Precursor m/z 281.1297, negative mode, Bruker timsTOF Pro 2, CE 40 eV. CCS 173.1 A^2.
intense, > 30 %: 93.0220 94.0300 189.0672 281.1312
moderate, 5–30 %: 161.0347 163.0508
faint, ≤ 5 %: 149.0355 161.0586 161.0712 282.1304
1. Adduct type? [M-H]-
2. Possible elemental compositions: C17H18N2O2 (+0.5 ppm), C7H16F2N8O2 (+1.9 ppm), C14H22ClF3 (+2.7 ppm), C12H19ClN6 (+3.6 ppm); 23 CHNOPSFCl formulas within 10 ppm
3. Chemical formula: C17H18N2O2
4. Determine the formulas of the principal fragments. 189.0672 C10H9N2O2-, 94.0300 C5H4NO-, 93.0220 C5H3NO-
5. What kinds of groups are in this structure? amide; benzene ring; pyridine; pyrrolidine
6. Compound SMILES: O=C(c1cc[nH]c(=O)c1)N1CCCC1Cc1ccccc1
